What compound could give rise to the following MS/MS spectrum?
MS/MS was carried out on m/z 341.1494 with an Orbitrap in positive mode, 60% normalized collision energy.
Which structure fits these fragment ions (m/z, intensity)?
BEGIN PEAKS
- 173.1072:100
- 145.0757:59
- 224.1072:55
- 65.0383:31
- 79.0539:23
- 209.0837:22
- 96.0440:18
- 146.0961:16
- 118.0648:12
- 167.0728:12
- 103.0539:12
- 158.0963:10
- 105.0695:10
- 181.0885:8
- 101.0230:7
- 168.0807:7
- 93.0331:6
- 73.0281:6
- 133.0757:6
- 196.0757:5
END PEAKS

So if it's [M+H]+, the molecule itself is 341.1494 - 1.0073 = 340.1421 Da.
Accurate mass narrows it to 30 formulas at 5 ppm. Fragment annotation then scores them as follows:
C19H20N2O4 -0.5 ppm, 100%
C14H21ClN6O2 +2.0 ppm, 91%
C13H21N6O3P +2.5 ppm, 99%
C12H20N8O2S -2.6 ppm, 79%
C12H17FN8O3 +4.0 ppm, 100%
Result: C19H20N2O4 (-0.5 ppm, RDBE 11). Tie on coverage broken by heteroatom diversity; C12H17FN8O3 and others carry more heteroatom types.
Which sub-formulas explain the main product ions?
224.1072 C15H14NO+, loss of C4H7NO3
209.0837 C14H11NO+, loss of C5H10NO3
173.1072 C11H13N2+, loss of C8H8O4
145.0757 C9H9N2+, loss of C10H12O4
79.0539 C6H7+, loss of C13H14N2O4
Parts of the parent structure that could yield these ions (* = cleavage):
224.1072 *N=C(CC(*)c1ccc(CC)cc1)c1ccco1
173.1072 *C1=NN(*)C(c2ccc(CC)cc2)C1
79.0539 *c1ccc(*)cc1
Our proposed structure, C(C)c1ccc(C2CC(c3ccco3)=NN2C(=O)CCC(=O)O)cc1, matches the formula C19H20N2O4.
